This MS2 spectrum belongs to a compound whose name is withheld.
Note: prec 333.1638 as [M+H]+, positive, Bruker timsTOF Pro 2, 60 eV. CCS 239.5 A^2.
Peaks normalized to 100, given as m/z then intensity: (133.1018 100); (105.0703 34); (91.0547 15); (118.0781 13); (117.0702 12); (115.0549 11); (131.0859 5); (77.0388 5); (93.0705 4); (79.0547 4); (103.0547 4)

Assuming [M+H]+, what neutral mass results? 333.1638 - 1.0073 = 332.1565 Da.
Accurate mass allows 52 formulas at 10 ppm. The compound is C18H24N2O2S (+2.0 ppm, 8 rings plus double bonds).
So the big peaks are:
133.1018 C10H13+, loss of C8H12N2O2S
131.0859 C10H11+, loss of C8H14N2O2S
118.0781 C9H10+, loss of C9H15N2O2S
117.0702 C9H9+, loss of C9H16N2O2S
115.0549 C9H7+, loss of C9H18N2O2S
105.0703 C8H9+, loss of C10H16N2O2S
93.0705 C7H9+, loss of C11H16N2O2S
91.0547 C7H7+, loss of C11H18N2O2S; benzyl/tropylium
77.0388 C6H5+, loss of C12H20N2O2S; phenyl
This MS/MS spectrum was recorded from Cc1cc(C)c(CNCCc2ccc(S(N)(=O)=O)cc2)c(C)c1, which has the formula C18H24N2O2S.
